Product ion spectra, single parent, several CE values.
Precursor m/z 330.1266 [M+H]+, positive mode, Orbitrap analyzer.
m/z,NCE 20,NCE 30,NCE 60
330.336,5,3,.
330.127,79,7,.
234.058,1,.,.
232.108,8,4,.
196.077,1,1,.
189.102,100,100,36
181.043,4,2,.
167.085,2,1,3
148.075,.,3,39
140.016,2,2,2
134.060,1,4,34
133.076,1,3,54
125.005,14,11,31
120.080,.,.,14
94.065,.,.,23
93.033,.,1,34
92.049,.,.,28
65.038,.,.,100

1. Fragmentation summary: 189.102 C11H13N2O+, 148.075 C9H10NO+, 134.060 C8H8NO+, 133.076 C8H9N2+, 125.005 C6H5OS+, 120.080 C8H10N+, 94.065 C6H8N+, 92.049 C6H6N+
2. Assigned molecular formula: C17H19N3O2S
3. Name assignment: N-{4-[(1E)-1-{2-[(5-methylthiophen-2-yl)carbonyl]hydrazinylidene}ethyl]phenyl}propanamide
4. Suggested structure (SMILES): CCC(=O)Nc1ccc(C(C)=NNC(=O)c2ccc(C)s2)cc1
